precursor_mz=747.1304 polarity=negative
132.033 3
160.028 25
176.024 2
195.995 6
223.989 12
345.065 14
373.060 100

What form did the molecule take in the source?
[2M-H]-
What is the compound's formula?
C16H14N4O5S
Any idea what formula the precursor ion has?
C32H27N8O10S2-
SMILES:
CNC(=O)c1ccc(NS(=O)(=O)c2ccc3[nH]c(=O)c(=O)[nH]c3c2)cc1
Which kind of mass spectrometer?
Bruker timsTOF Pro 2
CE:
60 eV
Collision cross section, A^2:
236.5
